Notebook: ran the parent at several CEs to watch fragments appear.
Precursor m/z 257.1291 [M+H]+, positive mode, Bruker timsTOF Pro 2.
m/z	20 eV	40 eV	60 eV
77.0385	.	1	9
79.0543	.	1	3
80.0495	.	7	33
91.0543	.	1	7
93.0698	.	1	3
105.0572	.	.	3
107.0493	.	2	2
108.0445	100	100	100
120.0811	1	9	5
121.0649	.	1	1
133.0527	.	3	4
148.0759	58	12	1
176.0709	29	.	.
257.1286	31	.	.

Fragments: 176.0709 C10H10NO2+, 148.0759 C9H10NO+, 108.0445 C6H6NO+, 80.0495 C5H6N+
Formula: C15H16N2O2
Smiles: Cc1ccc2c(c1)OCCN2C(=O)c1ccn(C)c1
Name: 7-methyl-4-(1-methyl-1H-pyrrole-3-carbonyl)-3,4-dihydro-2H-1,4-benzoxazine
